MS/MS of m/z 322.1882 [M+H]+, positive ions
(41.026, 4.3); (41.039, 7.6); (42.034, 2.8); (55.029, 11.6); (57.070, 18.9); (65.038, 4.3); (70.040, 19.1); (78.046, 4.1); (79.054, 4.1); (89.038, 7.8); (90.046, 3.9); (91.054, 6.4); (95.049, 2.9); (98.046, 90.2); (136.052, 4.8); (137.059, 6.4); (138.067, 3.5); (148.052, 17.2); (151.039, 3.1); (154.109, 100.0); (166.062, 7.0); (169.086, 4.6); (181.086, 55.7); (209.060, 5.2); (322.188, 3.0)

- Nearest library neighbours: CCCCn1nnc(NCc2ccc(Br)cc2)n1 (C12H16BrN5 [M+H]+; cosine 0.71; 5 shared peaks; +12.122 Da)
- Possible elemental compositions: C12H24FN5O4 (-1.0 ppm), C15H23N5O3 (+2.6 ppm), C13H25F2N5S (+3.3 ppm); 6 CHNOPSFCl formulas within 5 ppm
- Molecular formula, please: C15H23N5O3
- Double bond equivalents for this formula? 7
- Top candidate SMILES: CCCCn1nnc(NCc2cc(OC)c(OC)c(OC)c2)n1
- Which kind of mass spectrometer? Orbitrap ID-X, MSn scans merged into one pseudo-MS2
- Collision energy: stepped or merged NCE 15/20/40/60
